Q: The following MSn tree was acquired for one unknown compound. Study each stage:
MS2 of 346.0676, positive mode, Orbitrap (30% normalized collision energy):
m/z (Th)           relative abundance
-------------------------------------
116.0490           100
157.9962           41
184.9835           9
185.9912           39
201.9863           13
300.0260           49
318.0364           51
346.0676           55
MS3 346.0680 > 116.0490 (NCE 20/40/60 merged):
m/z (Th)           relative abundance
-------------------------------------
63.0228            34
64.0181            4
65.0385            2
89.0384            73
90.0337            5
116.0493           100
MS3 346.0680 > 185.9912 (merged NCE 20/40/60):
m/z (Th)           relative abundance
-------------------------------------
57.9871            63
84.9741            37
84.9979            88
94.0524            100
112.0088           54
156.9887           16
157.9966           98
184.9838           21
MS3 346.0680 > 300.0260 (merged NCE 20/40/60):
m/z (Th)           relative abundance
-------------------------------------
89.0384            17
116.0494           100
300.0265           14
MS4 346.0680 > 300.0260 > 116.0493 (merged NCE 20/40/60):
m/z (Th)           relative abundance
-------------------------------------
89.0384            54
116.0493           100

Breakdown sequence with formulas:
C16H16N3O2S2+ -(C8H10N2O2S2)-> C8H6N+
C16H16N3O2S2+ -(C10H10NO)-> C6H6N2OS2+
C16H16N3O2S2+ -(C2H6O)-> C14H10N3OS2+ -(C6H4N2OS2)-> C8H6N+
Q: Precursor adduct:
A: [M+H]+
Q: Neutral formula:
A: C16H15N3O2S2
Q: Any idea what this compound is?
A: ethyl 4-[(4-cyanobenzyl)sulfanyl]-2-(methylsulfanyl)-5-pyrimidinecarboxylate
Q: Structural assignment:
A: CCOC(=O)c1cnc(SC)nc1SCc1ccc(C#N)cc1
